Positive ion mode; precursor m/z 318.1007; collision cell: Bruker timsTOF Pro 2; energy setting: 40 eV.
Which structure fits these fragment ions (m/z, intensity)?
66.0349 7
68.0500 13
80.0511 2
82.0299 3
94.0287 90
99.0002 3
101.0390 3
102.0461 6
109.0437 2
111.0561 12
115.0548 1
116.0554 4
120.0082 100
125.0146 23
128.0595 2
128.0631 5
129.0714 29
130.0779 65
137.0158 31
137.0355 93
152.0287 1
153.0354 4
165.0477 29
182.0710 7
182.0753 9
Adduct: [M+H]+
Formula: C16H16ClN3O2
Smiles: NC(=O)c1c[nH]c(C(=O)NCC2(c3cccc(Cl)c3)CC2)c1
Name: N2-{[1-(3-chlorophenyl)cyclopropyl]methyl}-1H-pyrrole-2,4-dicarboxamide
